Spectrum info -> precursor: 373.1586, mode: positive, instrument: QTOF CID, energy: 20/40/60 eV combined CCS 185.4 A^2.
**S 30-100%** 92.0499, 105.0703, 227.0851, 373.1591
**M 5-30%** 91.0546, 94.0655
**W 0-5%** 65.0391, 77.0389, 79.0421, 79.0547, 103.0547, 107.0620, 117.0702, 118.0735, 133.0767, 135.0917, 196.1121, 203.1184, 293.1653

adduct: [M+H]+
fragments: 227.0851 C10H15N2O2S+, 105.0703 C8H9+, 92.0499 C6H6N+
formula: C20H24N2O3S
rdbe: 10
smiles: CC(CC(=O)N(Cc1cccnc1)C1CCS(=O)(=O)C1)c1ccccc1
